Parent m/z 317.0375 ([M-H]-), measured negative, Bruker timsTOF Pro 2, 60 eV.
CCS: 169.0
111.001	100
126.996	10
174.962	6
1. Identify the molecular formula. C12H15ClN2O4S
2. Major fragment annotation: 174.962 C6H4ClO2S-; 111.001 C6H4Cl-
3. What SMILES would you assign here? O=C(NC1CC1)C(CO)NS(=O)(=O)c1ccc(Cl)cc1
